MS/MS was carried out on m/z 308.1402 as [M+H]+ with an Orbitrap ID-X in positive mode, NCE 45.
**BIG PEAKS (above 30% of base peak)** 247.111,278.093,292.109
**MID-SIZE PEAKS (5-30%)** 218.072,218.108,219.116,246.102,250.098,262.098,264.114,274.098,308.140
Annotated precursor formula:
C15H19FN3O3+
Assign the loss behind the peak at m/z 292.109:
CH4
Assigned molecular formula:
C15H18FN3O3
In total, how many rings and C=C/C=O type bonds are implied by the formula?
8
Write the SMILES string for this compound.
c1c(Nc2ncnc(CC)c2F)cc(OC)c(OC)c1OC
Proper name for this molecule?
6-Ethyl-5-fluoro-N-(3,4,5-trimethoxyphenyl)pyrimidin-4-amine
